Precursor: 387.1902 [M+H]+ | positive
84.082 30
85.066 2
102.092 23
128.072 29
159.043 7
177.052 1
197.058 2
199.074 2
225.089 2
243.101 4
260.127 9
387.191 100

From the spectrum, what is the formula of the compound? C19H25F3N2O3. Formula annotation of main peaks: 128.072 C6H10NO2+; 102.092 C5H12NO+; 84.082 C5H10N+. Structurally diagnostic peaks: 84.082 = tetrahydropyridinium (piperidine type). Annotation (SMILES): O=C(NCC1(c2cccc(C(F)(F)F)c2)CCOCC1)N1CCCC(O)C1. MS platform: Bruker timsTOF Pro 2. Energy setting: stepped 20/40/60 eV. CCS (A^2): 183.2.
